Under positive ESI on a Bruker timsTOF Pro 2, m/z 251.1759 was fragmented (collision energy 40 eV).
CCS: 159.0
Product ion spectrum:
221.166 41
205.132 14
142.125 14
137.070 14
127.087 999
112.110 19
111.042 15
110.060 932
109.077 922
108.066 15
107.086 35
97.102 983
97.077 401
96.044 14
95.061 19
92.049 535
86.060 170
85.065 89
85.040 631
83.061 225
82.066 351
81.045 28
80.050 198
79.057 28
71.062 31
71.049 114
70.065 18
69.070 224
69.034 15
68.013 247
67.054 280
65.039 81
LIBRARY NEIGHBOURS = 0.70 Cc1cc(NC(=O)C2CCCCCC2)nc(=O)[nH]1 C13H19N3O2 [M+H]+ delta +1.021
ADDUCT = [M+H]+
FORMULA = C14H22N2O2
SMILES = C1CCCC(c2nc(CC3CCCO3)no2)CC1
NAME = 5-cycloheptyl-3-[(oxolan-2-yl)methyl]-1,2,4-oxadiazole
